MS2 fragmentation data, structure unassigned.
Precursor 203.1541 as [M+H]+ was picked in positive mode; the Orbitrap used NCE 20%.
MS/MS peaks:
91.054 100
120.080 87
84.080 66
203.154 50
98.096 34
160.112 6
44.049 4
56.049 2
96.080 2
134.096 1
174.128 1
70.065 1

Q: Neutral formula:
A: C13H18N2
Q: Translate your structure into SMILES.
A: c1(CN2CC3(CCCN3)C2)ccccc1
